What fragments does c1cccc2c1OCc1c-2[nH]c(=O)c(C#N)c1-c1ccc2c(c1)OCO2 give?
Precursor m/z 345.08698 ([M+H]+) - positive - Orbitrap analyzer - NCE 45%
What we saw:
197.04704: I = 6 C12H7NO2+
197.99504: I = 53
244.07539: I = 5 C17H10NO+
259.08633: I = 13 C17H11N2O+
260.07016: I = 7 C17H10NO2+
269.07083: I = 19 C18H9N2O+
272.07050: I = 5 C18H10NO2+
287.08157: I = 100 C18H11N2O2+
289.09732: I = 14 C18H13N2O2+
297.06592: I = 9 C19H9N2O2+
315.07651: I = 36 C19H11N2O3+
317.09222: I = 27 C19H13N2O3+
345.08701: I = 39 C20H13N2O4+
